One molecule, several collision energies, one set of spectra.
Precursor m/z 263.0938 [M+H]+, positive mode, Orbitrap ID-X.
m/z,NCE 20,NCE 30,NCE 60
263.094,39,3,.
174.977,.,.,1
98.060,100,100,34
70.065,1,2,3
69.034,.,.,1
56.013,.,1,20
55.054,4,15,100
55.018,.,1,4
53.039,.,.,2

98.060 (C5H8NO+) rules the low-energy spectrum, and 55.054 (C4H7+) rules the high-energy one.
Formula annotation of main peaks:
98.060 C5H8NO+, 56.013 C2H2NO+, 55.054 C4H7+
What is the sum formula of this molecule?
C12H11FN4O2
Structure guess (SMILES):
O=C(c1nnc(-c2ccc(F)cn2)o1)N1CCCC1
